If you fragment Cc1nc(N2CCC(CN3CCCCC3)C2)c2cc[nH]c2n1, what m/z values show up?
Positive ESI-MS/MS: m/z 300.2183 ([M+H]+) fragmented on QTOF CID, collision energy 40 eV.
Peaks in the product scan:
high, > 30 %: 98.097 [C6H12N+] 161.082 [C8H9N4+] 215.130 [C12H15N4+]. mid, 5–30 %: 132.055 [C7H6N3+] 134.072 [C7H8N3+] 187.098 [C10H11N4+] 217.147 [C12H17N4+] 300.218 [C17H26N5+]. low, ≤ 5 %: 107.061 203.127.
